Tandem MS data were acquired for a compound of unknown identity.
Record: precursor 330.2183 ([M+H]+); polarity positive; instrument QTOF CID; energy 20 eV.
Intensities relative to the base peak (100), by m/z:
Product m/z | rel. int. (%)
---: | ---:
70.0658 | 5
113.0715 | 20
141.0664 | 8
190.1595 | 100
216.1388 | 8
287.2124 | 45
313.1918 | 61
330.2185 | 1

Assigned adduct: [M+H]+. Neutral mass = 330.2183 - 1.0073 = 329.2110 Da.
My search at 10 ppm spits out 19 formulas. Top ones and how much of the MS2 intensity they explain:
C10H29FN7O2P +1.8 ppm, 87%
C19H27N3O2 +2.1 ppm, 98%
C9H25F2N9O2 +3.3 ppm, 87%
Preferred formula C19H27N3O2 -- +2.1 ppm, RDBE 8, strongest fragment support.
How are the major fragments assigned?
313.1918 C19H25N2O2+, loss of ammonia (H3N)
287.2124 C18H27N2O+, loss of isocyanic acid (CHNO)
216.1388 C14H18NO+, loss of C5H10N2O
190.1595 C13H20N+, loss of C6H8N2O2
141.0664 C6H9N2O2+, loss of C13H19N
113.0715 C5H9N2O+, loss of C14H19NO
70.0658 C4H8N+, loss of C15H20N2O2; pyrrolinium (proline/pyrrolidine immonium)
Verdict: Cc1cc(C)cc(C2CCN(C(=O)C3CCCN3C(N)=O)CC2)c1 (formula C19H27N3O2).
